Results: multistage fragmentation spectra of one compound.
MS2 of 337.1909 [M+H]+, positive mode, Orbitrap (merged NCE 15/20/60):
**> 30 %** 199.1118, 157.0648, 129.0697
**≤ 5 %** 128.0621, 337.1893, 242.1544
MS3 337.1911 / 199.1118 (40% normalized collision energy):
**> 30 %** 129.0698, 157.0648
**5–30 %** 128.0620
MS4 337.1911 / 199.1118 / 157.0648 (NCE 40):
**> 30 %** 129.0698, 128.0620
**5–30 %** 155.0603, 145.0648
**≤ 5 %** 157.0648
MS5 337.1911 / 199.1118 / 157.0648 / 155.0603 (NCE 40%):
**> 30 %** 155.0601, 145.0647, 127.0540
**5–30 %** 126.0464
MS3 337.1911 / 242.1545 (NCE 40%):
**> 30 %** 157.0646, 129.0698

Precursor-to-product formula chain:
C21H25N2O2+, minus C7H10N2O gives C14H15O+, minus C3H6 gives C11H9O+
C21H25N2O2+, minus C5H5NO gives C16H20NO+
{"formula": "C21H24N2O2", "smiles": "CC(C)Oc1ccc2ccccc2c1CNCCOc1ccccn1"}
